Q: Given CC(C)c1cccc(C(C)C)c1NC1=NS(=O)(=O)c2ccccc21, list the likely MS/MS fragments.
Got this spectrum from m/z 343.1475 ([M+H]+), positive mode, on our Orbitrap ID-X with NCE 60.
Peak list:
**+ [<5%]** 168.0113
**++ [5-30%]** 93.0571 / 106.0650 / 134.0963 / 195.0915 / 196.0756
**+++ [>30%]** 92.0493 / 259.0533
